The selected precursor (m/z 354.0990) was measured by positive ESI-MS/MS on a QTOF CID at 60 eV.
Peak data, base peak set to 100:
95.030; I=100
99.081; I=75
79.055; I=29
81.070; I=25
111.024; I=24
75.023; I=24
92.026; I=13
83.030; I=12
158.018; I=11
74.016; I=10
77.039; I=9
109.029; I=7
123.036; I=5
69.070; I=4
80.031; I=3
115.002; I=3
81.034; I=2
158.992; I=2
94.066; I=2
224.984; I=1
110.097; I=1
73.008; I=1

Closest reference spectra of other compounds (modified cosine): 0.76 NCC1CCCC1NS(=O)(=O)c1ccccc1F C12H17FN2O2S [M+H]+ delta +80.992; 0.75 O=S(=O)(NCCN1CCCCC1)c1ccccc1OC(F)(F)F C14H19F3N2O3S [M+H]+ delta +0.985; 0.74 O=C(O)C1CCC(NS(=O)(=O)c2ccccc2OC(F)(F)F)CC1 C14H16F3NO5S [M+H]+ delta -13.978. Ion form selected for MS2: [M+H]+. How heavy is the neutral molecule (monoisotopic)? 353.0909. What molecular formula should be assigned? C14H18F3NO4S. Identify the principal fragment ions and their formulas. 99.081 C6H11O+, 81.070 C6H9+, 79.055 C6H7+. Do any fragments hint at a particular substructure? 77.039 = phenyl. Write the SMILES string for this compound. C(F)(F)(F)Oc1ccccc1S(=O)(=O)N(C)CC1CCOCC1.
